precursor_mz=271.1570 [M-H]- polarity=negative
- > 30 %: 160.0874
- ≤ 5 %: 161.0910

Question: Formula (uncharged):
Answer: C15H20N4O
Question: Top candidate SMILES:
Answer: CN(Cc1nc2ccccc2[nH]1)C(=O)NC1CCCC1
Question: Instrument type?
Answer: Bruker timsTOF Pro 2
Question: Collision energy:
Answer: 20 eV
Question: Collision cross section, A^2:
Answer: 166.2
